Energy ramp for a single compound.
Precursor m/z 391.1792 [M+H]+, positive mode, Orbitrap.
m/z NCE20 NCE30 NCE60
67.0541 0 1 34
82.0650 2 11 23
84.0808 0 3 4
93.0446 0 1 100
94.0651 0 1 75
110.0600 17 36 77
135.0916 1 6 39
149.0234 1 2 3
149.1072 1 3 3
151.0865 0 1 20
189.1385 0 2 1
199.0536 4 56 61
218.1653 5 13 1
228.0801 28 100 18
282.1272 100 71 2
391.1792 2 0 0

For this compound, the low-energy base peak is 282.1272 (C13H20N3O2S+) and the high-energy base peak is 93.0446 (C5H5N2+).
Formula	C19H26N4O3S
Smiles	O(c1ncccc1C)C1CCN(S(=O)(=O)c2c3c(nn2C)CCCC3)CC1
